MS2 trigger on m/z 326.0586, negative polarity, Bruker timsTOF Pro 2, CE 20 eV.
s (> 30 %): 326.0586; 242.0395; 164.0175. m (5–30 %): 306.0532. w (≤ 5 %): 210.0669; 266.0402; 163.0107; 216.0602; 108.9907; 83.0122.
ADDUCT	[M-H]-
CANDIDATE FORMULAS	C10H15ClF5NO3 (-0.6 ppm), C14H12F3N3OS (+1.7 ppm), C14H15FNO5P (-4.0 ppm), C14H15F2N3S2 (-5.1 ppm); 78 CHNOPSFCl formulas within 10 ppm
FORMULA	C14H12F3N3OS
SMILES	Cc1cc(Sc2ncccn2)ccc1NC(=O)CC(F)(F)F
NAME	3,3,3-trifluoro-N-[2-methyl-4-(pyrimidin-2-ylsulfanyl)phenyl]propanamide
